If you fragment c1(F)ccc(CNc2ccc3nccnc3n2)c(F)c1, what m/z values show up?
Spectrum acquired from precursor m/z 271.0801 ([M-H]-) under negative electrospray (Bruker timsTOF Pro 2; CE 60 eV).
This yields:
High (30-100%) | 73.0092; 93.0151
Low (0-5%) | 113.0209; 113.0246
